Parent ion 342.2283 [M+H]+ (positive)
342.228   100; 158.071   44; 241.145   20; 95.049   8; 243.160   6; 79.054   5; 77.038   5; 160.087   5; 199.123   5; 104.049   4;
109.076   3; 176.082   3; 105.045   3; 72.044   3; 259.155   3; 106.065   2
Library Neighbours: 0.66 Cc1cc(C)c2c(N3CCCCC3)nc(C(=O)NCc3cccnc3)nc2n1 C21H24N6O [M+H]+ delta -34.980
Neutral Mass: 341.2216
Candidate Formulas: C15H32FNO6 (-1.0 ppm), C19H27N5O (-1.6 ppm), C16H33F2NO2S (+3.0 ppm), C13H32ClN5O3 (+4.9 ppm), C16H28FN5O2 (-4.9 ppm); 10 CHNOPSFCl formulas within 5 ppm
Formula: C19H27N5O
Rdbe: 9
Smiles: CCN(CC)C(=O)c1nc(N2CCCCC2)c2c(C)cc(C)nc2n1
Name: N,N-DIETHYL-5,7-DIMETHYL-4-(PIPERIDIN-1-YL)PYRIDO[2,3-D]PYRIMIDINE-2-CARBOXAMIDE
Instrument: Orbitrap ID-X, MSn scans merged into one pseudo-MS2
Collision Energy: merged NCE 20/40/60
